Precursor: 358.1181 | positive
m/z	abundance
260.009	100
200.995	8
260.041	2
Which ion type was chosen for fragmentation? [M+Na]+
What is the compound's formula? C18H22ClNO3
Main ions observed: 260.009 C11H8ClNNaO3+
The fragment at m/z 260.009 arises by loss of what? C7H14
Moieties: ester; benzene ring; pyridine; aryl chloride
Putative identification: Cloquintocet-mexyl
Please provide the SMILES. CCCCCC(C)OC(=O)COc1ccc(Cl)c2cccnc12
Instrument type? Orbitrap ID-X
Collision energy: 30% (normalized)
